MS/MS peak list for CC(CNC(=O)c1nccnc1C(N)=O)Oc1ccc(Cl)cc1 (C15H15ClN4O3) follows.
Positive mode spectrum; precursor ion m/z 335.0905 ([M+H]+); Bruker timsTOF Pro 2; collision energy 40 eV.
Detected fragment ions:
peaks = [
    (190.061, 35, "C9H8N3O2+"),
    (169.041, 5, "C9H10ClO+"),
    (163.050, 29, "C8H7N2O2+"),
    (162.030, 28, "C7H4N3O2+"),
    (150.030, 14, "C6H4N3O2+"),
    (146.072, 100, "C8H8N3+"),
    (145.040, 6, "C8H5N2O+"),
    (144.056, 4, "C8H6N3+"),
    (141.011, 11, "C7H6ClO+"),
    (132.020, 6, "C6H2N3O+"),
    (119.061, 27),
    (118.041, 5, "C6H4N3+"),
    (117.045, 11),
    (106.040, 16, "C5H4N3+"),
    (92.050, 9),
    (79.030, 16, "C4H3N2+")
]
